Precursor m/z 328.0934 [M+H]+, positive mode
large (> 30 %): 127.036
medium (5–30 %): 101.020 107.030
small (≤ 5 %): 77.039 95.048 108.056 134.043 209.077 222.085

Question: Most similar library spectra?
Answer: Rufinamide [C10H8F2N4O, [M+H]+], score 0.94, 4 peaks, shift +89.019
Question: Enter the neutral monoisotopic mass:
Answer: 327.0853
Question: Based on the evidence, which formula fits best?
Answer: C14H15F2N3O2S
Question: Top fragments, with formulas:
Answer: 127.036 C7H5F2+, 107.030 C7H4F+
Question: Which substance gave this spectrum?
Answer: 3-[(2,4-difluorophenyl)methanesulfonyl]-5H,6H,7H,8H,9H-[1,2,4]triazolo[4,3-a]azepine
Question: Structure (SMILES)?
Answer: O=S(=O)(Cc1ccc(F)cc1F)c1nnc2n1CCCCC2
Question: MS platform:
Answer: Bruker timsTOF Pro 2
Question: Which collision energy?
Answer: 60 eV
Question: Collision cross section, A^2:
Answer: 165.0
